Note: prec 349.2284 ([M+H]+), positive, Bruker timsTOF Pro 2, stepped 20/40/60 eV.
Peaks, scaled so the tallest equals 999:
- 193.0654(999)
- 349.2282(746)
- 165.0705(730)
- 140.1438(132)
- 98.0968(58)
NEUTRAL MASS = 348.2202
PRECURSOR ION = C23H29N2O+
FRAGMENTS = 193.0654 C14H9O+; 165.0705 C13H9+; 140.1438 C9H18N+; 98.0968 C6H12N+
FORMULA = C23H28N2O
RDBE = 11
GROUPS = amide; tertiary amine; benzene ring; piperidine
SMILES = CCCCN1CCC(NC(=O)c2ccc3c(c2)Cc2ccccc2-3)CC1
